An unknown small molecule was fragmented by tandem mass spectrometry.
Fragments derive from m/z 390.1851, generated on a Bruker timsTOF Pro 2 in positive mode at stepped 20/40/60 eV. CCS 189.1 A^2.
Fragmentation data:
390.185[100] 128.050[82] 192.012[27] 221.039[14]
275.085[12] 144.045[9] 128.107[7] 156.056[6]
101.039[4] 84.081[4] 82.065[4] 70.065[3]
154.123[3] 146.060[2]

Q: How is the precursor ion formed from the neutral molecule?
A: [M+H]+
Q: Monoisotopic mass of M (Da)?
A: 389.1773
Q: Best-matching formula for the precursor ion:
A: C20H28N3O3S+
Q: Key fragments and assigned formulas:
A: 275.085 C14H15N2O2S+, 192.012 C9H6NO2S+, 128.107 C7H14NO+, 128.050 C9H6N+, 84.081 C5H10N+
Q: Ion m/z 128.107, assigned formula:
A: C7H14NO+
Q: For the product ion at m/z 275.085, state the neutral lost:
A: C6H13NO
Q: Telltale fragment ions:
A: 70.065 = pyrrolinium (proline/pyrrolidine immonium)
Q: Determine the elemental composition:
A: C20H27N3O3S
Q: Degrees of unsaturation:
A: 9
Q: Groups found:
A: tertiary amine; sulfonamide; benzene ring; pyridine; morpholine; pyrrolidine
Q: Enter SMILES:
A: O1C(C)CN(CC2CCCN2S(=O)(=O)c2cccc3cnccc23)CC1C
